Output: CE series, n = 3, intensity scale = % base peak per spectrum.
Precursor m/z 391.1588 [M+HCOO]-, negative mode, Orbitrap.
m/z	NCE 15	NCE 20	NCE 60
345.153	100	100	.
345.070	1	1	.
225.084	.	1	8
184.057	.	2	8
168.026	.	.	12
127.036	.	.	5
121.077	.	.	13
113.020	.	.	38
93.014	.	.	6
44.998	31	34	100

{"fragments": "345.153 C18H19F2N4O-; 121.077 C7H9N2-; 113.020 C6H3F2-", "formula": "C18H20F2N4O", "smiles": "O=C(CN1CCn2nc(C3CC3)cc2C1)NCc1cc(F)cc(F)c1"}
